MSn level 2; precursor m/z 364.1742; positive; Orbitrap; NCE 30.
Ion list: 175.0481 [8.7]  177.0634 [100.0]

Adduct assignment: [M+Na]+
Formulas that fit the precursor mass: C18H23N5O2 (-0.6 ppm), C13H24ClN9 (+1.9 ppm), C13H23F4N5O (+3.2 ppm); 15 CHNOPSFCl formulas within 5 ppm
Provide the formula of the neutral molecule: C18H23N5O2
Proposed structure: c1c(C(=O)N2CCC(c3ccccc3C)C2)nnn1CC(=O)N(C)C
